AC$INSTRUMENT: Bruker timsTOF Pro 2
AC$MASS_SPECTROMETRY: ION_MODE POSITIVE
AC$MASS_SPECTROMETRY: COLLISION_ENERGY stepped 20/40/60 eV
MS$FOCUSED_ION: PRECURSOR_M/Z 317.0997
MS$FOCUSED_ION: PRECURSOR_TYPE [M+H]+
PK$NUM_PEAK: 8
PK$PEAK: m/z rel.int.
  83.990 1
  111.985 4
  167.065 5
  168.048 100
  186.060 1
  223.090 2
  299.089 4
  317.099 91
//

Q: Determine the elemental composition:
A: C13H20N2O3S2
Q: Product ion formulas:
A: 299.089 C13H19N2O2S2+, 168.048 C8H10NOS+, 167.065 C8H11N2S+
Q: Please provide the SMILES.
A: O=S1(=O)CCC(NC(=O)c2csc(C(C)(C)C)n2)C1C
